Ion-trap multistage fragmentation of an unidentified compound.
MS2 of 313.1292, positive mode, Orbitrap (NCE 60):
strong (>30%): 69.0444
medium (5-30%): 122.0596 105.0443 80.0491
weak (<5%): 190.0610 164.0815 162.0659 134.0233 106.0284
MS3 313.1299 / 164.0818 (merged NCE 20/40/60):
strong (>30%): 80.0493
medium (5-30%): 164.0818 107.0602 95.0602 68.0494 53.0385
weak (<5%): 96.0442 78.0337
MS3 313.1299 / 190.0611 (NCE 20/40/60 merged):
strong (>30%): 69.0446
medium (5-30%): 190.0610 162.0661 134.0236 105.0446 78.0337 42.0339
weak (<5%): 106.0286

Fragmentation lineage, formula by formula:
C16H17N4O3+, minus C8H7NO2 gives C8H10N3O+
C16H17N4O3+, minus C7H9NO gives C9H8N3O2+
- Determine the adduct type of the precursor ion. [M+H]+
- So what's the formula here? C16H16N4O3
- Name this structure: N-(4-methoxyphenyl)-1-[(5-methyl-1,2,4-oxadiazol-3-yl)methyl]-1H-pyrrole-2-carboxamide
- Can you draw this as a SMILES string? c1ccc(C(=O)Nc2ccc(OC)cc2)n1Cc1noc(C)n1
